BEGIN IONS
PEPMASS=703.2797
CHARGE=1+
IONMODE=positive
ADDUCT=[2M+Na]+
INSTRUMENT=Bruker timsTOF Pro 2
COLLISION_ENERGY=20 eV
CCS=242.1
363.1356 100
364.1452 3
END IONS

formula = C16H24N2O4S
precursor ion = C32H48N4NaO8S2+
